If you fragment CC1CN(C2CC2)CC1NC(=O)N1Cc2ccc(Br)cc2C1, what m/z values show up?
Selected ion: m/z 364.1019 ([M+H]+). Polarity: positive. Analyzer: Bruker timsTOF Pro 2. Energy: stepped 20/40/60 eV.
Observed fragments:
94.0655 Th, 6 (C6H8N+)
117.0578 Th, 17 (C8H7N+)
124.1127 Th, 59 (C8H14N+)
125.0716 Th, 14 (C6H9N2O+)
167.1182 Th, 100 (C9H15N2O+)
168.9658 Th, 5 (C7H6Br+)
223.9708 Th, 23 (C9H7BrNO+)
364.1021 Th, 99 (C17H23BrN3O+)
